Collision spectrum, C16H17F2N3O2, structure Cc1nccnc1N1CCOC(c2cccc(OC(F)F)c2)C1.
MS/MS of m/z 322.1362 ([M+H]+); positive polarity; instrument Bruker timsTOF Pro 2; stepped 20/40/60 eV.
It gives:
large (over 30%): 322.137 [C16H18F2N3O2+]
medium (5 to 30%): 95.061 [C5H7N2+] 109.076 120.056 [C6H6N3+] 136.087 [C7H10N3+] 168.070 169.076 213.103
